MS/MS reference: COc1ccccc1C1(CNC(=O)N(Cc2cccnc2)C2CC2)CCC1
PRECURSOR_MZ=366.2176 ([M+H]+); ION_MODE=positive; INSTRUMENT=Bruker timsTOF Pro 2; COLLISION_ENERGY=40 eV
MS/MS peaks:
W (below 5%) at m/z 192.1139; 175.1126; 175.0873; 120.0685; 119.0609; 117.0579; 106.0658; 93.0703.
M (5-30%) at m/z 132.0814; 94.0656; 91.0547.
S (above 30% of base peak) at m/z 149.1079; 121.0659; 92.0500.
Ion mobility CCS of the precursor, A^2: 184.1
